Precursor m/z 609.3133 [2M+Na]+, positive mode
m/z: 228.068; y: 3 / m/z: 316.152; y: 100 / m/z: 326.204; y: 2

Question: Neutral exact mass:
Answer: 293.1627
Question: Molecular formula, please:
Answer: C16H23NO4
Question: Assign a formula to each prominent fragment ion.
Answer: 316.152 C16H23NNaO4+
Question: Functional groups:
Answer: ester; amide; methoxy; piperidine; furan
Question: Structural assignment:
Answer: COC(=O)CCCC(=O)N1CCCCC1c1ccc(C)o1
Question: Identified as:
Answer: methyl 5-[2-(5-methylfuran-2-yl)piperidin-1-yl]-5-oxopentanoate
Question: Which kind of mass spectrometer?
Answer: Bruker timsTOF Pro 2
Question: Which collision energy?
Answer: 40 eV
Question: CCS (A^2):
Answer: 235.4
